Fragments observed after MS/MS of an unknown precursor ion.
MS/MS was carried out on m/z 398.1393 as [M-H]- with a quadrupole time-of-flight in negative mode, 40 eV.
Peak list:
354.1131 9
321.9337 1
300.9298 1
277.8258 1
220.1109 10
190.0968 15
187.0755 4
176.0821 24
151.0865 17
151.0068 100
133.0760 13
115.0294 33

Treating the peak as [M-H]- leaves a neutral of 398.1393 + 1.0073 = 399.1466 Da.
119 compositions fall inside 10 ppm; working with C20H22ClN5O2 (+0.9 ppm; RDBE 12).
The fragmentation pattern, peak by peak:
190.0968 C10H12N3O-, loss of C10H9ClN2O
176.0821 C9H10N3O-, loss of C11H11ClN2O
151.0865 C8H11N2O-, loss of C12H10ClN3O
151.0068 C7H4ClN2-, loss of C13H17N3O2
115.0294 C7H3N2-, loss of C13H18ClN3O2
Assigned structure CC1Cc2c(C(=O)N3CCN(c4ccc(C#N)cc4Cl)CC3)n[nH]c2C(C)O1; molecular formula C20H22ClN5O2.
